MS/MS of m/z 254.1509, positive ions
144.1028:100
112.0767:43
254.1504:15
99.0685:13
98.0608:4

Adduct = [M+H]+
Candidate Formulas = C10H24NO4P (-2.7 ppm), C11H24ClNO3 (-3.3 ppm), C12H19N3O3 (+3.9 ppm), C12H19F4N (-6.9 ppm); 9 CHNOPSFCl formulas within 10 ppm
Formula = C12H19N3O3
Fragments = 144.1028 C7H14NO2+, 112.0767 C6H10NO+, 99.0685 C5H9NO+, 98.0608 C5H8NO+
Rdbe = 5
Smiles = COCC1CN(Cc2noc(C3CC3)n2)CCO1
Instrument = Bruker timsTOF Pro 2
Collision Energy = 20/40/60 eV combined
